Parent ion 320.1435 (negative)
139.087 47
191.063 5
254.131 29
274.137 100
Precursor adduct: [M+HCOO]-. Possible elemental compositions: C14H23ClFNO (+0.3 ppm), C12H19F2N3O2 (+2.8 ppm), C17H22ClN (+4.4 ppm); 10 CHNOPSFCl formulas within 10 ppm. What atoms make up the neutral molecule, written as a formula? C12H19F2N3O2. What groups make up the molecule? lactam, urea, piperazine. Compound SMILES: CC(F)(F)CCNC(=O)N1CCN(C2CC2)C(=O)C1. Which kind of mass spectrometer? Bruker timsTOF Pro 2. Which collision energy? stepped 20/40/60 eV. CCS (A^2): 184.3.
